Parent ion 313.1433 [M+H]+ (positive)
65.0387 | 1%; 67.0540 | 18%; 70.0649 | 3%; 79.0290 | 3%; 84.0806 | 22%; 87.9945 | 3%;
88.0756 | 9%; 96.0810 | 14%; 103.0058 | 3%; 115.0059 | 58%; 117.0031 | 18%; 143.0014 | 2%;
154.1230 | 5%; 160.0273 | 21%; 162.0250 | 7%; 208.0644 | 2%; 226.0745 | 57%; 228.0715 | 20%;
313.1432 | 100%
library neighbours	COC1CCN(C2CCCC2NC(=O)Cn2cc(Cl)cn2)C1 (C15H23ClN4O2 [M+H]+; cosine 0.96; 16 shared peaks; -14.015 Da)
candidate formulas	C19H20O4 (-0.4 ppm), C14H21ClN4O2 (+2.3 ppm), C17H19F3O2 (+7.4 ppm); 39 CHNOPSFCl formulas within 10 ppm
formula	C14H21ClN4O2
precursor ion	C14H22ClN4O2+
groups	amide, alcohol, tertiary amine, pyrrolidine, pyrazole, aryl chloride
smiles	O=C(Cn1cc(Cl)cn1)NC1CCCC1N1CCC(O)C1
name	2-(4-chloro-1H-pyrazol-1-yl)-N-[(1R,2S)-2-(3-hydroxypyrrolidin-1-yl)cyclopentyl]acetamide
instrument	Bruker timsTOF Pro 2
collision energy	stepped 20/40/60 eV
ccs	174.6
